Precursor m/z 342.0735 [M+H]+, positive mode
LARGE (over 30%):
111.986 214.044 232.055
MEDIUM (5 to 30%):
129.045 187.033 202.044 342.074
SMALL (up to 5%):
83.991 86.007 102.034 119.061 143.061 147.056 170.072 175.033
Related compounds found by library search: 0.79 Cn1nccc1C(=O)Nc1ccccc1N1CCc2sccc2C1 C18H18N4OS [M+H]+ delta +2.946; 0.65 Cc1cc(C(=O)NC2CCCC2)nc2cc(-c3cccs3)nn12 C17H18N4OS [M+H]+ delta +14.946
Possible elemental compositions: C17H15N3OS2 (+1.7 ppm), C16H11F4NO3 (-3.8 ppm), C7H13F5N5O3P (-4.1 ppm), C11H17ClF5NOS (+6.7 ppm), C9H18ClF2NO8 (-7.8 ppm); 96 CHNOPSFCl formulas within 10 ppm
What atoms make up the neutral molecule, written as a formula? C17H15N3OS2
What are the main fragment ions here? 232.055 C11H10N3OS+, 214.044 C11H8N3S+, 202.044 C10H8N3S+, 187.033 C10H7N2S+, 129.045 C8H5N2+, 119.061 C7H7N2+, 111.986 C4H2NOS+, 83.991 C3H2NS+
How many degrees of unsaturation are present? 12
Structure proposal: s1cnc(C(=O)Nc2ccccc2N2CCc3sccc3C2)c1
Which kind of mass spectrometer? Bruker timsTOF Pro 2
Energy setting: 20/40/60 eV combined
CCS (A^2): 175.6
